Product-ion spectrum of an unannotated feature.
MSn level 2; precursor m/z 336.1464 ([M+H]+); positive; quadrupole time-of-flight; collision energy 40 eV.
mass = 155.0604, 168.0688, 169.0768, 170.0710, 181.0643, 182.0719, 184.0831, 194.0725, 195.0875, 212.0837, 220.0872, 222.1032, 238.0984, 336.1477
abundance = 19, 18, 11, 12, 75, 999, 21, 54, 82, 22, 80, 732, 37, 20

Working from [M+H]+: M = 336.1464 - 1.0073 = 335.1391 Da.
formula_candidates=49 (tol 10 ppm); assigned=C18H17N5O2; error=+2.7 ppm; rdbe=13
Peak-by-peak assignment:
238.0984 C14H12N3O+, loss of C4H6N2O
222.1032 C14H12N3+, loss of C4H6N2O2
220.0872 C14H10N3+, loss of C4H8N2O2
194.0725 C12H8N3+, loss of C6H10N2O2
182.0719 C11H8N3+, loss of C7H10N2O2
Q: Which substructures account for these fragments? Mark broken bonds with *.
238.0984 *C1CN(c2c(C#N)cnc3ccccc23)CC1O
222.1032 *C1CN(c2c(C#N)cnc3ccccc23)CC1*
220.0872 *C1CN(c2c(C#N)cnc3ccccc23)CC1*
194.0725 *CN(C*)c1c(C#N)cnc2ccccc12
It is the C18H17N5O2 compound drawn as Cn1cc(OC2CN(c3c(C#N)cnc4ccccc34)CC2O)cn1.
Configuration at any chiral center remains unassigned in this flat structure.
